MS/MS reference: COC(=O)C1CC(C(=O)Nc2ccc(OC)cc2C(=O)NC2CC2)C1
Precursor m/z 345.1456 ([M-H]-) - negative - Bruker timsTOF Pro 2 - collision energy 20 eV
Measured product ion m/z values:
pic 190.0750 / 3 (C10H10N2O2-), pic 205.0984 / 12 (C11H13N2O2-), pic 226.0746 / 3, pic 230.0824 / 2 (C13H12NO3-), pic 254.1062 / 11, pic 269.1298 / 31 (C16H17N2O2-), pic 313.1194 / 100 (C17H17N2O4-), pic 330.1224 / 13 (C17H18N2O5-), pic 345.1458 / 45 (C18H21N2O5-)
Collision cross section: 191.2
